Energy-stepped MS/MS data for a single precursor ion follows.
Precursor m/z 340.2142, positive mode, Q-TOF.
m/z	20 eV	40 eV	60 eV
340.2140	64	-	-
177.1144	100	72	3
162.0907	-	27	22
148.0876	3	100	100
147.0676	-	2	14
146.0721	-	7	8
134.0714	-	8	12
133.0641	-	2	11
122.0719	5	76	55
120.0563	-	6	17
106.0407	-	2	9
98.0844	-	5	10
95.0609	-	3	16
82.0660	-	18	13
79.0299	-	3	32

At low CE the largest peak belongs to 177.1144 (C9H13N4+); by high CE, 148.0876 (C8H10N3+) is largest.
Q: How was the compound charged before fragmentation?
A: [M+H]+
Q: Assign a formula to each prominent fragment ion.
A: 177.1144 C9H13N4+, 162.0907 C10H12NO+, 148.0876 C8H10N3+, 147.0676 C7H7N4+, 134.0714 C7H8N3+, 133.0641 C9H9O+, 122.0719 C6H8N3+, 120.0563 C6H6N3+
Q: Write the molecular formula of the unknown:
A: C19H25N5O
Q: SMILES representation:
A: Cc1cc(C)c(NC(=O)CN2CCN(c3cnccn3)CC2)c(C)c1
